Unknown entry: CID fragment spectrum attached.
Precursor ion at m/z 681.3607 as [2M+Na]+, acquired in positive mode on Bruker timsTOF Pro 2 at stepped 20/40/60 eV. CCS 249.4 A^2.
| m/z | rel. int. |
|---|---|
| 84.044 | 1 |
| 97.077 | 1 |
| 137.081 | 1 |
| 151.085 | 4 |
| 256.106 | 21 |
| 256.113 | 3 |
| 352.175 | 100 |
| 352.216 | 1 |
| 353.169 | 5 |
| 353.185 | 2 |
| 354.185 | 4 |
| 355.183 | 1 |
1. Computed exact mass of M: 329.1852
2. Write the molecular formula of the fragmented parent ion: C34H46N10NaO4+
3. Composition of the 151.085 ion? C8H11N2O+
4. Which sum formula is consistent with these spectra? C17H23N5O2
5. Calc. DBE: 9
6. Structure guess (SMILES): Cc1cc(C)n(CCC(=O)N2CCCC2c2noc(C3CC3)n2)n1
7. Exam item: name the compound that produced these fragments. 1-[2-(5-cyclopropyl-1,2,4-oxadiazol-3-yl)pyrrolidin-1-yl]-3-(3,5-dimethyl-1H-pyrazol-1-yl)propan-1-one
